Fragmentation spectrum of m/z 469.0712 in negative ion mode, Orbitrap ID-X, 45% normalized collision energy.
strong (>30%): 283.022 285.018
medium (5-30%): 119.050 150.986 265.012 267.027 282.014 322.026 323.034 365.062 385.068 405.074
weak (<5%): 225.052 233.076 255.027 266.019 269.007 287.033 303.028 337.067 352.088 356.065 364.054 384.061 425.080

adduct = [M-H]-
formula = C25H17F3O4S
smiles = CC(F)(F)c1cc(F)ccc1-c1sc2cc(O)ccc2c1Oc1ccc(C=CC(=O)O)cc1
